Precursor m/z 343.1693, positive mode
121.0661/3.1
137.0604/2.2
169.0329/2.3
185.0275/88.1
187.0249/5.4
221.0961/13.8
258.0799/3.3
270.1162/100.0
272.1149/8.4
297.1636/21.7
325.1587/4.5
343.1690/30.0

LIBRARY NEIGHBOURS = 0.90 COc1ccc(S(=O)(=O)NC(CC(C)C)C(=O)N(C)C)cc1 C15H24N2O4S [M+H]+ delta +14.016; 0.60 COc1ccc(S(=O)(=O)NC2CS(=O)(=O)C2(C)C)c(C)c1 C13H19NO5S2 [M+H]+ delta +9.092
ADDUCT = [M+H]+
CANDIDATE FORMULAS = C16H26N2O4S (+2.0 ppm), C15H28ClFO5 (+3.2 ppm), C9H21ClF2N10 (+3.8 ppm), C13H25ClF2N4O2 (-4.1 ppm); 56 CHNOPSFCl formulas within 10 ppm
FORMULA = C16H26N2O4S
PRECURSOR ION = C16H27N2O4S+
SMILES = CCOc1ccc(S(=O)(=O)NC(CC(C)C)C(=O)N(C)C)cc1
INSTRUMENT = Bruker timsTOF Pro 2
COLLISION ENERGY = 20 eV
CCS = 182.4
